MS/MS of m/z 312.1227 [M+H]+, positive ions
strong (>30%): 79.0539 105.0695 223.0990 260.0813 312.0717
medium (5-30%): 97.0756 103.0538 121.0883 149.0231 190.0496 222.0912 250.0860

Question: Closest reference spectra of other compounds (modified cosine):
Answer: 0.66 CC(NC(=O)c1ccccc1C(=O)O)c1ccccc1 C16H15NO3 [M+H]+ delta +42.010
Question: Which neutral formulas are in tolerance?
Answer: C6H17F4N7OS (+0.9 ppm), C18H17NO4 (-1.1 ppm), C10H19ClFN5O3 (-2.0 ppm), C12H18N5O3P (+2.2 ppm); 24 CHNOPSFCl formulas within 5 ppm
Question: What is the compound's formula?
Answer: C18H17NO4
Question: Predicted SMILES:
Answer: COc1ccc2c(c1OC)C(=O)N(c1ccc(C)c(C)c1)C2=O
Question: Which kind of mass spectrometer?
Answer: Orbitrap ID-X
Question: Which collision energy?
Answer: NCE 60
